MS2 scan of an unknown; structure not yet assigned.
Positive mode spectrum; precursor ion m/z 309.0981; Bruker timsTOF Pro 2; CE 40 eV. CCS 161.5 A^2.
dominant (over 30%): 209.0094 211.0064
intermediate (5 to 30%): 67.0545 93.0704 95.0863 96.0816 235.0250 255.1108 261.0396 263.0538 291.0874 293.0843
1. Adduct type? [M+H]+
2. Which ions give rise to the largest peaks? 291.0874 C13H15ClF3N2+; 209.0094 C7H5ClF3N2+; 95.0863 C7H11+
3. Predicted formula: C13H16ClF3N2O
4. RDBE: 5
5. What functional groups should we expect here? alcohol, pyridine, pyrrolidine, trifluoromethyl, aryl chloride
6. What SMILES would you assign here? CC(C)(O)C1CCCN1c1ncc(C(F)(F)F)cc1Cl
